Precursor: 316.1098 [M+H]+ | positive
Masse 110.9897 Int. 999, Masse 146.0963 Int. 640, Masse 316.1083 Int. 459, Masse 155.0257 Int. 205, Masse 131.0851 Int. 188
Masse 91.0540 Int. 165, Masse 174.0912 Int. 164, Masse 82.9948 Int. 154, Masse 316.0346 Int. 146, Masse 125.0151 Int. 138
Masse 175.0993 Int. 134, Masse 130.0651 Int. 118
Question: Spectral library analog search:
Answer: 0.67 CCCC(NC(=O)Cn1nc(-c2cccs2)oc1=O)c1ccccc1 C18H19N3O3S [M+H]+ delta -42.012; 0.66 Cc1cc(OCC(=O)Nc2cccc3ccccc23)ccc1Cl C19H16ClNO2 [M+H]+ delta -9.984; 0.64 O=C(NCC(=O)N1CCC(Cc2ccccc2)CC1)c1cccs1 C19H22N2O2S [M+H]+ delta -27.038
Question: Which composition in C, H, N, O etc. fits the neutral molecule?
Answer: C18H18ClNO2
Question: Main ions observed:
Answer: 155.0257 C8H8ClO+; 146.0963 C10H12N+; 91.0540 C7H7+
Question: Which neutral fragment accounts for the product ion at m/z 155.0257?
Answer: C10H11NO
Question: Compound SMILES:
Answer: c12ccc(NC(=O)COc3ccc(Cl)c(C)c3)cc1CCC2
Question: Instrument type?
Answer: Orbitrap ID-X, MSn scans merged into one pseudo-MS2
Question: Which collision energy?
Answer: stepped or merged NCE 20/30/40/60
